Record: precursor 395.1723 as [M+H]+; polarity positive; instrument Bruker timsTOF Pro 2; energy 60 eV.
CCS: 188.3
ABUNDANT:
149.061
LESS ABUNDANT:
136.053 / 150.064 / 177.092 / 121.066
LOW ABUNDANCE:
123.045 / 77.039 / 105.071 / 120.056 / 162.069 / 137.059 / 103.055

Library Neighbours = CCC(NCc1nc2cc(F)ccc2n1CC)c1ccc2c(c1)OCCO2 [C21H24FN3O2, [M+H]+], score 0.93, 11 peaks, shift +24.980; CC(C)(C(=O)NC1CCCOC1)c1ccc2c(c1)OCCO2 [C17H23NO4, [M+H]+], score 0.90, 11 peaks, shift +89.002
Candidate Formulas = C16H25F3N4O2S (0.0 ppm), C18H23FN4O5 (-0.6 ppm), C17H29F2N2O2PS (-1.3 ppm), C21H22N4O4 (+2.3 ppm); 118 CHNOPSFCl formulas within 10 ppm
Formula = C21H22N4O4
Precursor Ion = C21H23N4O4+
Fragments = 177.092 C11H13O2+, 149.061 C9H9O2+, 121.066 C8H9O+
Groups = amide, benzene ring, pyridine
Smiles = C(=O)(CCc1nc(-c2ccccn2)no1)NC(CC)c1ccc2c(c1)OCCO2
